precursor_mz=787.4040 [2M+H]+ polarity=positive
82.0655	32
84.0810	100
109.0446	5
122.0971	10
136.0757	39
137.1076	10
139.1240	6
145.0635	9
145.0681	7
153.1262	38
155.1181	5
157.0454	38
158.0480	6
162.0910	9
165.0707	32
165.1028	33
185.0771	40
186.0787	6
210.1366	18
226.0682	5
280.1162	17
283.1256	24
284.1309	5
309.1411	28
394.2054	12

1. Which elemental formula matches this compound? C19H25F2N5O2
2. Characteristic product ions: 84.0810 = tetrahydropyridinium (piperidine type)
3. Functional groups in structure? amide, secondary amine, benzene ring, piperidine
4. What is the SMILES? C1CNCCC1n1nnc(C(=O)NC(CC)c2ccccc2OC(F)F)c1C
5. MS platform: Bruker timsTOF Pro 2
6. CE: 60 eV
7. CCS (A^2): 286.2
